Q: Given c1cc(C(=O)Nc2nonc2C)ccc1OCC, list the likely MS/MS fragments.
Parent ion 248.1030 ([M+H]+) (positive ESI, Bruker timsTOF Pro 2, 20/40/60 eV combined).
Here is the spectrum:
{93.0340, 17} "C6H5O+"
{121.0292, 73} "C7H5O2+"
{149.0606, 100} "C9H9O2+"
